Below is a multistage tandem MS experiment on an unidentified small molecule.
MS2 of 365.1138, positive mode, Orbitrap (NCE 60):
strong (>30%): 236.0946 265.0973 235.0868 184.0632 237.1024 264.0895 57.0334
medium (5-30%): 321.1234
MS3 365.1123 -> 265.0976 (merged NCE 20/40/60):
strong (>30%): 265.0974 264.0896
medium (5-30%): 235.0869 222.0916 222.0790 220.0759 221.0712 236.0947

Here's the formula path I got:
C20H17N2O5+ -(C4H4O3)-> C16H13N2O2+
{"adduct": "[M+H]+", "formula": "C20H16N2O5", "smiles": "CCC1(O)C(=O)OCc2c1cc1n(c2=O)Cc2cc3c(O)cccc3nc2-1", "name": "10-Hydroxycamptothecin"}
